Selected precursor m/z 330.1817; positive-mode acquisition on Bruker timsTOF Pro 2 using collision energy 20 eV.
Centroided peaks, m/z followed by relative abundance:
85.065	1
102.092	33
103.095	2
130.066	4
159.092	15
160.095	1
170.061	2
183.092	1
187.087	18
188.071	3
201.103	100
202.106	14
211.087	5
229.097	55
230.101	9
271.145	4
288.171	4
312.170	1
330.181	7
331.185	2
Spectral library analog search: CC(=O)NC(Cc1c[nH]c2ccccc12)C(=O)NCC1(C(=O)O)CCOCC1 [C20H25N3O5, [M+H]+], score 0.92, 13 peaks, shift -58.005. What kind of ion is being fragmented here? [M+H]+. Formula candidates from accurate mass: C11H29ClN5O2P (-1.0 ppm), C18H23N3O3 (+1.5 ppm), C12H24N7O2P (+4.6 ppm), C11H20FN9O2 (+6.1 ppm), C10H28ClN7OS (-6.2 ppm); 35 CHNOPSFCl formulas within 10 ppm. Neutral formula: C18H23N3O3. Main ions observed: 229.097 C13H13N2O2+; 201.103 C12H13N2O+; 187.087 C11H11N2O+; 159.092 C10H11N2+; 102.092 C5H12NO+. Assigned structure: CC(=O)NC(Cc1c[nH]c2ccccc12)C(=O)NCC1CCOC1. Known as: 2-acetamido-3-(1H-indol-3-yl)-N-[(oxolan-3-yl)methyl]propanamide.
